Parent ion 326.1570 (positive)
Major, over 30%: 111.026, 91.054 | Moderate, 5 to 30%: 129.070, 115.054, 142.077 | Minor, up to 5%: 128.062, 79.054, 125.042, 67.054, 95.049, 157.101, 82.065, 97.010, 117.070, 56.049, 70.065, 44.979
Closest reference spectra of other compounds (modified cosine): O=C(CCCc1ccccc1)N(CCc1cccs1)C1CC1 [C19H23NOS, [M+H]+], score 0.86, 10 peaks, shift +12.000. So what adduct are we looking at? [M+H]+. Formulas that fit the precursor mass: C20H23NOS (-1.0 ppm), C12H27N3O3S2 (+1.0 ppm), C14H26Cl2FN3 (+2.9 ppm), C11H23N3O8 (+3.7 ppm), C17H24FNO2S (-4.5 ppm); 14 CHNOPSFCl formulas within 5 ppm. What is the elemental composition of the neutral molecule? C20H23NOS. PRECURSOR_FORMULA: C20H24NOS+. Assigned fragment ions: 129.070 C10H9+, 111.026 C6H7S+, 91.054 C7H7+. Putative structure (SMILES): Cc1ccsc1CCC(=O)N1CC2(CC(c3ccccc3)C2)C1. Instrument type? Orbitrap ID-X. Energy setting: NCE 60%.
